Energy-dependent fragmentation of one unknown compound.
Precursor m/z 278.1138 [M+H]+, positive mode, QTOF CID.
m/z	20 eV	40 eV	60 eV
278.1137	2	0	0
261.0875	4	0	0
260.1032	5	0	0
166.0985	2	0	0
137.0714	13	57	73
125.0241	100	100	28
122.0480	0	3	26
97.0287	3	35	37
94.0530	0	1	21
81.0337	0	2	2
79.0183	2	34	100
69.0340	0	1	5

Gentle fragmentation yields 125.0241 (C6H5O3+) as the main ion, while stronger fragmentation makes 79.0183 (C5H3O+) the main ion.
{"fragments": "137.0714 C7H9N2O+, 125.0241 C6H5O3+, 122.0480 C6H6N2O+, 97.0287 C5H5O2+, 94.0530 C5H6N2+, 79.0183 C5H3O+", "formula": "C13H15N3O4", "smiles": "CC(C)c1cc(C(=O)NCc2ccc(C(=O)O)o2)n[nH]1", "name": "5-({[5-(propan-2-yl)-1H-pyrazol-3-yl]formamido}methyl)furan-2-carboxylic acid"}
